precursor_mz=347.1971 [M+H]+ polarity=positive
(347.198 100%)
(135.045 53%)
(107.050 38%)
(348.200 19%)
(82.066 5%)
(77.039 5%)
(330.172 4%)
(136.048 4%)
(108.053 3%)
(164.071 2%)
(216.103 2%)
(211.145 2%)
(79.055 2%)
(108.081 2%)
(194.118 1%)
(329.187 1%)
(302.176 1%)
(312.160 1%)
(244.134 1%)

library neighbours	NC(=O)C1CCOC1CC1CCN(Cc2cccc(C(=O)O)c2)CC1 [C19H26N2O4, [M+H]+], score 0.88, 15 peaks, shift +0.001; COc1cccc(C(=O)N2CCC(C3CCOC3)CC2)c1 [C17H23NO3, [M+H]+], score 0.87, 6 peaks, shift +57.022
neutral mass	346.1893
formula	C19H26N2O4
diagnostic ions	77.039 = phenyl
smiles	c1cc(CN2CCC(CC3OCCC3C(N)=O)CC2)ccc1C(=O)O
instrument	Bruker timsTOF Pro 2
collision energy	20/40/60 eV combined
ccs	184.9
